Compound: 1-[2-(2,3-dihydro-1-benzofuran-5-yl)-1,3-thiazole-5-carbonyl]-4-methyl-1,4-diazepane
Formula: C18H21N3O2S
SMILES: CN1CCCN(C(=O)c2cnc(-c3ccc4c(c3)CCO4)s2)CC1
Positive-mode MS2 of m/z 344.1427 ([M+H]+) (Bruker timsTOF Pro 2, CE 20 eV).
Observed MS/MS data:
**over 30%** 344.143 [C18H22N3O2S+] 230.027 [C12H8NO2S+]
**5 to 30%** 287.085 [C15H15N2O2S+] 141.103 [C7H13N2O+] 301.101 [C16H17N2O2S+]
**up to 5%** 113.072 [C5H9N2O+] 202.033 [C11H8NOS+]
CCS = 188.8
